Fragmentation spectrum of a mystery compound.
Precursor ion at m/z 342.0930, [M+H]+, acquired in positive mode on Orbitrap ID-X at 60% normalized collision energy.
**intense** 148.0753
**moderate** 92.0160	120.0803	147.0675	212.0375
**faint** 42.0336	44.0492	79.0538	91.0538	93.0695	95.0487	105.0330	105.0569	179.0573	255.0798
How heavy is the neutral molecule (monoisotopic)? 341.0868
Annotated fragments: 212.0375 C9H10NO3S+; 148.0753 C9H10NO+; 147.0675 C9H9NO+; 120.0803 C8H10N+; 92.0160 C2H6NOS+
Any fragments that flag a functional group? 105.0330 = benzoyl
State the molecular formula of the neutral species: C14H19N3O3S2
Structure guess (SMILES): CCSC1=NCCN1C(=O)c1ccc(S(=O)(=O)N(C)C)cc1
